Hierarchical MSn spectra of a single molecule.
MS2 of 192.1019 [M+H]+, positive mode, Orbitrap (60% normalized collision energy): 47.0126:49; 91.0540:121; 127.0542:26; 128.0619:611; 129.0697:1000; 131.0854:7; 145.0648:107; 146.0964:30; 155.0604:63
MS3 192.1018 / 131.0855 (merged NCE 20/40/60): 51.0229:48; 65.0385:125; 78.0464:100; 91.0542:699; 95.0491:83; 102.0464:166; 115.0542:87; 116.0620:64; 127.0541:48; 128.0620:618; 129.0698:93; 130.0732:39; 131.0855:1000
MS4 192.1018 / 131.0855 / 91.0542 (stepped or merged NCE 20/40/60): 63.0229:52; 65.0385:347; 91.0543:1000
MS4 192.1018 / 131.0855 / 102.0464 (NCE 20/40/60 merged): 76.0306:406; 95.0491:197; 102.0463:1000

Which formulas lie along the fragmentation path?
C11H14NO2+, minus CH3NO2 gives C10H11+, minus C3H4 gives C7H7+
C11H14NO2+, minus CH3NO2 gives C10H11+, minus C2H5 gives C8H6+
Give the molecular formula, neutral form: C11H13NO2. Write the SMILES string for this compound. NC1(C(=O)O)CCc2ccccc2C1. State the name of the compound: 2-Aminotetralin-2-carboxylic acid.
